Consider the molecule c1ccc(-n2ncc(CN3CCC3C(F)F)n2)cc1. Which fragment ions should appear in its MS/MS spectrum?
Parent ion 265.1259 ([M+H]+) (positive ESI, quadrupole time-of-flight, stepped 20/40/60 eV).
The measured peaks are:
mz <- c(77.039, 91.042, 102.047, 103.055, 158.072, 265.126)
rel_int <- c(24, 3, 2, 55, 100, 7)
assignment <- c("C6H5+", NA, NA, NA, "C9H8N3+", "C13H15F2N4+")
CCS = 160.8
